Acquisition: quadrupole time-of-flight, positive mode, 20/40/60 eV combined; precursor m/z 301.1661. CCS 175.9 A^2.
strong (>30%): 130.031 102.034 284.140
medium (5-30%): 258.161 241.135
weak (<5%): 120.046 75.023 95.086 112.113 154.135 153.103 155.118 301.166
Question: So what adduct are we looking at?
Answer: [M+H]+
Question: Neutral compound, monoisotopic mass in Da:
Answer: 300.1586
Question: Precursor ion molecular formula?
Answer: C16H21N4O2+
Question: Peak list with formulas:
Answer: 284.140 C16H18N3O2+; 258.161 C15H20N3O+; 130.031 C8H4NO+; 120.046 C7H6NO+; 102.034 C7H4N+
Question: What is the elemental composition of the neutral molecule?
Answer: C16H20N4O2
Question: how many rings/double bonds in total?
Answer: 9
Question: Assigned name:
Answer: 1-{3-methyl-1-[4-(1,2,4-oxadiazol-3-yl)benzoyl]piperidin-2-yl}methanamine
Question: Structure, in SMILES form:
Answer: CC1CCCN(C(=O)c2ccc(-c3ncon3)cc2)C1CN
